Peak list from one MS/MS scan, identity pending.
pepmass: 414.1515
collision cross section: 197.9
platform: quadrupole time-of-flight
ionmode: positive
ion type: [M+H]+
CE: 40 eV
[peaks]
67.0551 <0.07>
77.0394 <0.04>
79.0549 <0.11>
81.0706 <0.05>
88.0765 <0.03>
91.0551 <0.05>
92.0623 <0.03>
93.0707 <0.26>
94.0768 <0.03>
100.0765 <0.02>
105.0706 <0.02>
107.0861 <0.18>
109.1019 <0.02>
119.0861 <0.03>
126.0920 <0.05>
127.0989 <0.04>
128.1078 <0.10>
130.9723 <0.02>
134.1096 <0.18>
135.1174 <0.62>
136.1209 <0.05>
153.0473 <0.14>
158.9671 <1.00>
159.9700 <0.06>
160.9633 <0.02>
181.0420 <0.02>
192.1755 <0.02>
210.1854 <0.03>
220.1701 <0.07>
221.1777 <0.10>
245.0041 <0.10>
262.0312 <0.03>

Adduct [M+H]+ -> M = 414.1515 - 1.0073 = 413.1442 Da
Formula: C20H28ClNO4S, +3.5 ppm, RDBE 7 (one of 151 candidates at 10 ppm).
Proposed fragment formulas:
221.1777 C14H23NO+, loss of C6H6ClO3S
158.9671 C6H4ClOS+, loss of C14H25NO3
135.1174 C10H15+, loss of C10H14ClNO4S
134.1096 C10H14+, loss of C10H15ClNO4S
107.0861 C8H11+, loss of C12H18ClNO4S
93.0707 C7H9+, loss of C13H20ClNO4S
79.0549 C6H7+, loss of C14H22ClNO4S
Parts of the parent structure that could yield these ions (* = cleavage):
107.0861 *CCC1(*)CCCCC1
93.0707 *CC1(*)CCCCC1
The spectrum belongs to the C20H28ClNO4S compound CC(C)(C(=O)NCC1CCC2(CCCCC2)O1)S(=O)(=O)c1ccc(Cl)cc1.
